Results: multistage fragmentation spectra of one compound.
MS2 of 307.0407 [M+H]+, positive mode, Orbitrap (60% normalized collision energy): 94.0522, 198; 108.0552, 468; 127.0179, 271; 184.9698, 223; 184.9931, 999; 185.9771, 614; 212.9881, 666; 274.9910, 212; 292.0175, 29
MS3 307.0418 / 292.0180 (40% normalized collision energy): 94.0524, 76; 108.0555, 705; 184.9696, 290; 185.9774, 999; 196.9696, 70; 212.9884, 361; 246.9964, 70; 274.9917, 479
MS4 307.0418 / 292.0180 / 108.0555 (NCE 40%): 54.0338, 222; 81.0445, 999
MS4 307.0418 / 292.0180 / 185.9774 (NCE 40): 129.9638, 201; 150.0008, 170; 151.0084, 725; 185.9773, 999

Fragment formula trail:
C13H12ClN4OS+, minus CH3 gives C12H9ClN4OS+, minus C7H3ClNOS gives C5H6N3+
C13H12ClN4OS+, minus CH3 gives C12H9ClN4OS+, minus C5H4N3 gives C7H5ClNOS+
Suggest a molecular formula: C13H11ClN4OS. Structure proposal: COc1ccc(Cl)c2sc(NCc3ncccn3)nc12.
